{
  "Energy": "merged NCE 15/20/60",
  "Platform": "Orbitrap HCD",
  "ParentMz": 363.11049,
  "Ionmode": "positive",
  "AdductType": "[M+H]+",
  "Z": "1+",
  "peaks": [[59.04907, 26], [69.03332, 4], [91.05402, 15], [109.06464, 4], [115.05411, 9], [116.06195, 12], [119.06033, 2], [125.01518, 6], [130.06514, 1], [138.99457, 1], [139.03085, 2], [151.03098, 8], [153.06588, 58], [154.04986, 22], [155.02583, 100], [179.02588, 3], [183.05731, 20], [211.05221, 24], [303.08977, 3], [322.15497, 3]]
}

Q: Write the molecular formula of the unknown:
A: C18H19ClN2O4
Q: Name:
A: methyl 2-(4-chlorophenyl)-2-[(5-cyclopropyl-1,2-oxazol-3-yl)formamido]butanoate
Q: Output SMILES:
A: CCC(NC(=O)c1cc(C2CC2)on1)(C(=O)OC)c1ccc(Cl)cc1
